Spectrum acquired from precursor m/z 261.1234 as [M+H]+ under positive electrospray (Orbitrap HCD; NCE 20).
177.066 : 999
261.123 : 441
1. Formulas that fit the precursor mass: C14H16N2O3 (+0.1 ppm), C6H18ClFN6O2 (-1.0 ppm), C9H17ClN6O (+3.4 ppm), C9H19F3N2OS (-3.4 ppm); 10 CHNOPSFCl formulas within 5 ppm
2. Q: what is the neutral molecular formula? C14H16N2O3
3. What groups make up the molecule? alcohol; methoxy; benzene ring; pyrimidine
4. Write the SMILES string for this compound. COc1ccc2c(=O)n(CC3(O)CCC3)cnc2c1
